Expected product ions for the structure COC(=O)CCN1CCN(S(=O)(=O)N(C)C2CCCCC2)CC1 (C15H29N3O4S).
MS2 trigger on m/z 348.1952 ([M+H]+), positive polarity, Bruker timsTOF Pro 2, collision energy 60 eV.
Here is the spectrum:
m/z,rel. int.,label
99.0924,1.00,C5H11N2+
130.0872,0.54,C6H12NO2+
97.0764,0.44,C5H9N2+
98.0842,0.29,C5H10N2+
88.0764,0.18,C4H10NO+
128.0707,0.17,C6H10NO2+
83.0611,0.14,C4H7N2+
86.0607,0.11,C4H8NO+
84.0685,0.10,C4H8N2+
87.0441,0.10,C4H7O2+
99.0445,0.09,C5H7O2+
98.0608,0.09,C5H8NO+
139.0868,0.09,C7H11N2O+
70.0656,0.08,C4H8N+
95.0609,0.07,C5H7N2+
111.0916,0.06,C6H11N2+
161.0384,0.06,
96.0690,0.05,C5H8N2+
96.0443,0.05,C5H6NO+
169.0967,0.05,C8H13N2O2+
CCS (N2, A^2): 184.7
